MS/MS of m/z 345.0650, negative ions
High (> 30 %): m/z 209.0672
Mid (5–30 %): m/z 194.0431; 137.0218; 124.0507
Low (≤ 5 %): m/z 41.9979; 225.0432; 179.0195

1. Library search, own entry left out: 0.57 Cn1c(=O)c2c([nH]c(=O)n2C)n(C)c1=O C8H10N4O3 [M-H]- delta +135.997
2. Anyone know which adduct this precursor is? [M-H]-
3. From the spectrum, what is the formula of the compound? C15H14N4O4S
4. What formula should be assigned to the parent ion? C15H13N4O4S-
5. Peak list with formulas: 41.9979 CNO-
6. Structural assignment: Cn1c(=O)c2nc(Sc3ccccc3C(=O)O)n(C)c2n(C)c1=O
7. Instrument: Orbitrap ID-X
8. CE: NCE 20/30/60 merged
